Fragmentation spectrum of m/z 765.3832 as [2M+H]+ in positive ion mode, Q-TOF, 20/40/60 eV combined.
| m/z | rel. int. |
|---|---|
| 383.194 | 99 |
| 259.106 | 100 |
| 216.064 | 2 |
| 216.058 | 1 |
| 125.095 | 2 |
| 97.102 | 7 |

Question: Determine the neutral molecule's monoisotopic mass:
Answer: 382.1868
Question: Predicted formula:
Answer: C20H25F3N2O2
Question: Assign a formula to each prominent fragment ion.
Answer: 383.194 C20H26F3N2O2+; 97.102 C7H13+
Question: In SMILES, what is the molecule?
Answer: C1CN(C(=O)c2cccc(C(F)(F)F)c2)CCN1C(=O)CC1CCCCC1
